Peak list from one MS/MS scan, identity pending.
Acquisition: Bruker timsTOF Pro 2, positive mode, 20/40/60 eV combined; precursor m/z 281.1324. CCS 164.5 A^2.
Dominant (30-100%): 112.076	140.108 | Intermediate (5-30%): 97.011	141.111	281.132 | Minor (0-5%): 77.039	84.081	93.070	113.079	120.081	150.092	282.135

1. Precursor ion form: [M+H]+
2. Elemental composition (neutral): C14H20N2O2S
3. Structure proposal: O=C(NCc1cccs1)C1(N2CCOCC2)CCC1
